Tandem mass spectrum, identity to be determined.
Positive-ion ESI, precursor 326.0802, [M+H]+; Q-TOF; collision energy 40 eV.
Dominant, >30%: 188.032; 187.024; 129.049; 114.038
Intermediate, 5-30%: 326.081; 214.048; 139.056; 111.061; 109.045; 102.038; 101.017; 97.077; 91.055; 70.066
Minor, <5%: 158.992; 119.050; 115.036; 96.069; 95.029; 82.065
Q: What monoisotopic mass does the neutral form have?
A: 325.0719
Q: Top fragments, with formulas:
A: 139.056 C8H8FO+, 111.061 C7H8F+, 109.045 C7H6F+, 91.055 C7H7+, 70.066 C4H8N+
Q: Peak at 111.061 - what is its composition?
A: C7H8F+
Q: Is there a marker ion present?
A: 109.045 = fluorobenzyl, 70.066 = pyrrolinium (proline/pyrrolidine immonium)
Q: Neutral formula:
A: C14H16FN3OS2
Q: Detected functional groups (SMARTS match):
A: aniline nitrogen, thioether, benzene ring, pyrrolidine, aryl fluoride
Q: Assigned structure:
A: Fc1ccc(OCCSc2nnc(N3CCCC3)s2)cc1
